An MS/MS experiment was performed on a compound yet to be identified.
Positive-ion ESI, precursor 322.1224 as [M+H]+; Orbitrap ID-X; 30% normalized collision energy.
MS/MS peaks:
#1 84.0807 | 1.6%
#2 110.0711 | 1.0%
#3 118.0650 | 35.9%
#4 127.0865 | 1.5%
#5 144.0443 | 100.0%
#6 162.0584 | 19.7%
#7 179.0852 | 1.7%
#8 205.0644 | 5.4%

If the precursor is [M+H]+, then M = 322.1224 - 1.0073 = 321.1151 Da.
Entry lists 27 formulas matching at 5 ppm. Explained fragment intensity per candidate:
C7H21ClFN7O2S +0.4 ppm, 95%
C13H13F2N7O +0.5 ppm, 100%
C15H19N3O3S +1.3 ppm, 100%
C15H17ClFN5 -1.6 ppm, 99%
Fragment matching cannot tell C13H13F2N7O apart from C15H19N3O3S; the correct formula is C15H19N3O3S (+1.3 ppm, RDBE 8).
Proposed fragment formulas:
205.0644 C7H13N2O3S+, loss of C8H7N
162.0584 C6H12NO2S+, loss of C9H8N2O
144.0443 C9H6NO+, loss of C6H14N2O2S
118.0650 C8H8N+, loss of C7H12N2O3S
Annotation: CS(=O)(=O)N1CCCC(NC(=O)c2cc3ccccc3[nH]2)C1, C15H19N3O3S
